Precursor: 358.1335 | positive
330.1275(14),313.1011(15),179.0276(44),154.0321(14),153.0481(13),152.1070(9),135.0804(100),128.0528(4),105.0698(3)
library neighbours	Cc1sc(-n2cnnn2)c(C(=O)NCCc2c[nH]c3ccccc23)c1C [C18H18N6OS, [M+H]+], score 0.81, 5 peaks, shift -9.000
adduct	[M+H]+
candidate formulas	C17H16F5N3 (-0.6 ppm), C17H19N5O2S (+0.8 ppm), C15H24N3O3PS (-3.9 ppm), C16H24ClN3O2S (-4.3 ppm); 34 CHNOPSFCl formulas within 5 ppm
formula	C17H19N5O2S
fragments	154.0321 C7H8NOS+; 152.1070 C9H14NO+; 135.0804 C9H11O+; 128.0528 C6H10NS+; 105.0698 C8H9+
groups	amide, methoxy, benzene ring, thiophene
smiles	COc1ccc(CCNC(=O)c2c(-n3cnnn3)sc(C)c2C)cc1
instrument	Orbitrap ID-X
collision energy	20% (normalized)
